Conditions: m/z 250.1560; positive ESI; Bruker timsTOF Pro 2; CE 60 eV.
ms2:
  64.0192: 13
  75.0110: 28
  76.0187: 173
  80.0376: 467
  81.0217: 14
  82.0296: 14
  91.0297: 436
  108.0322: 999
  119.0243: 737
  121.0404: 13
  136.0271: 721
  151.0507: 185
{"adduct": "[M+H]+", "formula": "C13H19N3O2", "groups": "methoxy; urea; pyridine; piperidine", "smiles": "COc1ccc(NC(=O)N2CCCC(C)C2)cn1"}
